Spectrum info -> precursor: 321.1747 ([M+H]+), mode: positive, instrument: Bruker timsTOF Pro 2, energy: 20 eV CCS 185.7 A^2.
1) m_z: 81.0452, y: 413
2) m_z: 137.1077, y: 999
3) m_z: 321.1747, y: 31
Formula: C16H24N4OS
Precursor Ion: C16H25N4OS+
Fragments: 137.1077 C8H13N2+, 81.0452 C4H5N2+
Smiles: Cc1csc(C2CN(Cc3cnn(C(C)(C)C)c3)CCO2)n1
Name: 4-[(1-tert-butyl-1H-pyrazol-4-yl)methyl]-2-(4-methyl-1,3-thiazol-2-yl)morpholine
